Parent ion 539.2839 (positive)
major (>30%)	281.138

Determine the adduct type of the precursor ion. [2M+Na]+. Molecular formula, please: C14H18N4O. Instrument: Bruker timsTOF Pro 2. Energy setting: stepped 20/40/60 eV. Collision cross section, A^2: 221.4.
